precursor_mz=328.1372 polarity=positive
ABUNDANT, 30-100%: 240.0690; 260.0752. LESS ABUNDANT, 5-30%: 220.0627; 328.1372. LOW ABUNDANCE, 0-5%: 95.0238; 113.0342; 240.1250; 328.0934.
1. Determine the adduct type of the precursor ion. [M+H]+
2. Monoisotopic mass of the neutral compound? 327.1307
3. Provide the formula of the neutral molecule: C14H16F3N5O
4. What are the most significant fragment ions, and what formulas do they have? 260.0752 C9H9F3N5O+, 240.0690 C9H8F2N5O+, 220.0627 C9H7FN5O+
5. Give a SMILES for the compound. Cn1cc(NC(=O)c2ccnn2C2CCCC2)c(C(F)(F)F)n1
6. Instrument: Orbitrap ID-X
7. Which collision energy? NCE 15%
